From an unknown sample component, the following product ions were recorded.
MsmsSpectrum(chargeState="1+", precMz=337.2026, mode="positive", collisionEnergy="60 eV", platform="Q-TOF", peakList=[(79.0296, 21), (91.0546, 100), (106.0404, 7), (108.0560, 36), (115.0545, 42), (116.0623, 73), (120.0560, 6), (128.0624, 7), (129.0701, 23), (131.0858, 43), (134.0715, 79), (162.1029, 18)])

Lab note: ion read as [M+H]+, so M = 337.2026 - 1.0073 = 336.1953 Da.
Elemental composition C20H24N4O (+0.9 ppm, RDBE 11), picked from 27 formulas within 10 ppm.
Identify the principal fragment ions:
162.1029 C9H12N3+, loss of C11H13NO
134.0715 C7H8N3+, loss of C13H17NO
131.0858 C10H11+, loss of C10H14N4O
129.0701 C10H9+, loss of C10H16N4O
116.0623 C9H8+, loss of C11H17N4O
115.0545 C9H7+, loss of C11H18N4O
108.0560 C5H6N3+, loss of C15H19NO
91.0546 C7H7+, loss of C13H18N4O; benzyl/tropylium
79.0296 C4H3N2+, loss of C16H22N2O
Substructure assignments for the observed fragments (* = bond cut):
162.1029 *C1CCCN(c2ncccn2)C1
131.0858 *c1cc(C)ccc1C1CC1
129.0701 *c1cc(C)ccc1C1CC1
116.0623 *c1ccc(C2CC2)c(*)c1
What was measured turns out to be Cc1ccc(C2CC2)c(C(=O)NC2CCCN(c3ncccn3)C2)c1, i.e. C20H24N4O.
